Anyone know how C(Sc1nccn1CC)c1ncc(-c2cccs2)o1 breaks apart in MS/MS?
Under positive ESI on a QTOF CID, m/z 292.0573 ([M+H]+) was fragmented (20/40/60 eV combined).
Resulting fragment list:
109.0113 / 100
110.9904 / 16
164.0174 / 85 <C8H6NOS+>
292.0577 / 4 <C13H14N3OS2+>
